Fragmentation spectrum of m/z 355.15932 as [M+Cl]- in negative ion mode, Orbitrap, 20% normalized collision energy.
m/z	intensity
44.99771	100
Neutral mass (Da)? 320.1900. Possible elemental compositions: C18H25FN2O2 (-0.3 ppm), C19H29O2P (-1.9 ppm), C20H29ClO (-2.4 ppm), C21H24N2O (+3.3 ppm); 10 CHNOPSFCl formulas within 5 ppm. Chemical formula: C18H25FN2O2. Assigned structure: CC1(C)CC(NC(=O)NCC2(c3ccc(F)cc3)CC2)CCO1.
